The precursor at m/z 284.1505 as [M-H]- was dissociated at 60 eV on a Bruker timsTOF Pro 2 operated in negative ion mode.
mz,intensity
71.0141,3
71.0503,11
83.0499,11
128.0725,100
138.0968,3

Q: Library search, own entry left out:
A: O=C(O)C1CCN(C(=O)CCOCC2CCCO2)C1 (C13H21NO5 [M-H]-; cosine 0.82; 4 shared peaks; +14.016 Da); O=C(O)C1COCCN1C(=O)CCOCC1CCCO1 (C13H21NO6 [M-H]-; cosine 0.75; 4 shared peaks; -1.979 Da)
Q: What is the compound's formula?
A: C14H23NO5
Q: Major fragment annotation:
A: 128.0725 C6H10NO2-, 83.0499 C5H7O-, 71.0503 C4H7O-
Q: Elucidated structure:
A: O=C(O)C1CCCN(C(=O)CCOCC2CCCO2)C1
